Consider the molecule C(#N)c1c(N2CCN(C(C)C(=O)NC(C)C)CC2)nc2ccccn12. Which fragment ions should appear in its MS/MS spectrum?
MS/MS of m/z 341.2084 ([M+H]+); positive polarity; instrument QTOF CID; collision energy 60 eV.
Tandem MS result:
78.0340(22)
144.0562(44)
158.0720(23)
159.0670(22)
169.0514(73)
170.0718(14)
183.0673(19)
184.0756(28)
185.0827(100)
210.0780(66)
211.0983(42)
225.1005(25)
